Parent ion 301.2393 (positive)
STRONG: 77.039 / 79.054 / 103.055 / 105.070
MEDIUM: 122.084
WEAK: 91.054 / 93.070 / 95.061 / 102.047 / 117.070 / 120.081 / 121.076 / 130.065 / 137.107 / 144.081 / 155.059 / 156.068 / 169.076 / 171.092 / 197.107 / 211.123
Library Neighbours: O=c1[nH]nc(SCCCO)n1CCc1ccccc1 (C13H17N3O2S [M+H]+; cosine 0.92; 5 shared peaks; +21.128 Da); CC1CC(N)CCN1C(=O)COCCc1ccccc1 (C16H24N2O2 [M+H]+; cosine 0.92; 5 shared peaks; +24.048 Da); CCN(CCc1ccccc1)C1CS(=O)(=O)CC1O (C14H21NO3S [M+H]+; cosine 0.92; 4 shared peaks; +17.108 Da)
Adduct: [M+H]+
Neutral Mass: 300.2314
Candidate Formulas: C18H28N4 (+2.1 ppm), C8H26F2N10 (+3.4 ppm), C17H33ClN2 (-4.0 ppm), C17H32O4 (+6.5 ppm), C15H32N4S (-9.1 ppm); 6 CHNOPSFCl formulas within 10 ppm
Formula: C18H28N4
Groups: secondary amine, tertiary amine, benzene ring, pyrazole
Smiles: CN(C)Cc1cccc(CNCc2c[nH]nc2C(C)(C)C)c1
Instrument: Bruker timsTOF Pro 2
Collision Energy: 60 eV
Ccs: 168.4
